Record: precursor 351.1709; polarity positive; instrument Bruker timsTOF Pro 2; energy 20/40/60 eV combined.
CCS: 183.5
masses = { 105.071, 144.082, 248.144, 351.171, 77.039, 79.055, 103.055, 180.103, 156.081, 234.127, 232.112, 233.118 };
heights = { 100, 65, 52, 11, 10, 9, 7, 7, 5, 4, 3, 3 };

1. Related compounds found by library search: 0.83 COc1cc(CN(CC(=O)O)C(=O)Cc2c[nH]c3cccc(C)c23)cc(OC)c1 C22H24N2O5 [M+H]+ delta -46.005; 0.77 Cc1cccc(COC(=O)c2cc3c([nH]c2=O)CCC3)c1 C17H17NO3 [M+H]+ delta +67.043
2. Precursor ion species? [M+H]+
3. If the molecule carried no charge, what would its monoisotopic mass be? 350.1630
4. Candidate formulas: C18H23FN2O4 (-1.6 ppm), C21H22N2O3 (+1.7 ppm), C15H27ClN2O5 (+7.9 ppm), C19H21F3N2O (+8.6 ppm); 58 CHNOPSFCl formulas within 10 ppm
5. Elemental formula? C21H22N2O3
6. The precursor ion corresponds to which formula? C21H23N2O3+
7. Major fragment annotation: 144.082 C10H10N+, 105.071 C8H9+, 77.039 C6H5+
8. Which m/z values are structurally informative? 77.039 = phenyl
9. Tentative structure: Cc1ccccc1CN(CC(=O)O)C(=O)Cc1c[nH]c2cccc(C)c12
